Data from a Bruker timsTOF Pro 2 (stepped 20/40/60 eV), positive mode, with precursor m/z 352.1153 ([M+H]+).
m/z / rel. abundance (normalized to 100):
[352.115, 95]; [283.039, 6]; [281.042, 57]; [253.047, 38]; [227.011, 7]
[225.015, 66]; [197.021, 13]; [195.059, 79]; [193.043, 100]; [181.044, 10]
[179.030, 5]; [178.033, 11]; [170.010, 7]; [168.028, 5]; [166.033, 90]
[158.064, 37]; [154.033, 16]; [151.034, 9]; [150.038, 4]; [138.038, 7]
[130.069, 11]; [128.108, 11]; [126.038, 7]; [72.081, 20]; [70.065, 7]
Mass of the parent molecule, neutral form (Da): 351.1075. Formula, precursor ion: C16H22N3O2S2+. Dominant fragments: 281.042 C12H13N2O2S2+, 253.047 C11H13N2OS2+, 225.015 C9H9N2OS2+, 195.059 C9H11N2OS+, 193.043 C9H9N2OS+. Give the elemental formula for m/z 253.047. C11H13N2OS2+. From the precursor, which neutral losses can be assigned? C4H9N (pyrrolidine) to 281.042. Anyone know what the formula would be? C16H21N3O2S2. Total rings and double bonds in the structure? 8. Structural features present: amide, thioether, pyrrolidine, thiophene, pyrimidine. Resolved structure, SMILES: Cc1sc2nc(CSC(C)C(=O)N3CCCC3)[nH]c(=O)c2c1C.
